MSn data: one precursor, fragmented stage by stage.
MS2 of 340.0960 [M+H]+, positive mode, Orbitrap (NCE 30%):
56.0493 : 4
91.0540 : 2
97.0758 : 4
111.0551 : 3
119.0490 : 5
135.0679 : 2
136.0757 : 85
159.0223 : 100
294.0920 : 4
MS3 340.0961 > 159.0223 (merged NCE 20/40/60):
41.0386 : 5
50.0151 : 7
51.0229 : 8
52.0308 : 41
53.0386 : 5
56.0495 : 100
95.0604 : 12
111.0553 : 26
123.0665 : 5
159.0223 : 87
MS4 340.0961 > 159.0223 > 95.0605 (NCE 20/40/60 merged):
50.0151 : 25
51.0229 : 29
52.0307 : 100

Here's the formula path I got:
C14H18N3O5S+ -(C9H11NO3)-> C5H7N2O2S+ -(O2S)-> C5H7N2+
Question: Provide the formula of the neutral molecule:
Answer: C14H17N3O5S
Question: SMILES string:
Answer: Cc1c(S(=O)(=O)NC(Cc2ccc(O)cc2)C(=O)O)cnn1C
